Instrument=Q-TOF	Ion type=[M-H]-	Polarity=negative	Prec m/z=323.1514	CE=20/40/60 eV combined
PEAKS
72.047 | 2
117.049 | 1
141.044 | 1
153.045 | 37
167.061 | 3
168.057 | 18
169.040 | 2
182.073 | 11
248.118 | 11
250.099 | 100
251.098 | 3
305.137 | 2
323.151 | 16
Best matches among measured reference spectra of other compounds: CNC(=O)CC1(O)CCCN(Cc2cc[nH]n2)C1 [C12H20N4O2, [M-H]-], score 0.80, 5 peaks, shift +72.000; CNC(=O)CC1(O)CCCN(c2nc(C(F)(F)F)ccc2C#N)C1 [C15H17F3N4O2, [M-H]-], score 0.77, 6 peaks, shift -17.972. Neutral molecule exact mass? 324.1586. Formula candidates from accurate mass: C18H20N4O2 (+0.2 ppm), C15H29FO2S2 (-1.9 ppm), C11H20N10S (-2.0 ppm), C11H17FN10O (+4.9 ppm), C11H25N4O5P (+7.5 ppm); 32 CHNOPSFCl formulas within 10 ppm. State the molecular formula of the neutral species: C18H20N4O2. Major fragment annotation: 250.099 C15H12N3O-, 168.057 C10H6N3-, 153.045 C10H5N2-. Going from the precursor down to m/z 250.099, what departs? C3H7NO. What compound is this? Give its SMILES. CNC(=O)CC1(O)CCCN(c2c(C#N)cnc3ccccc23)C1. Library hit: 2-[1-(3-cyanoquinolin-4-yl)-3-hydroxypiperidin-3-yl]-N-methylacetamide.
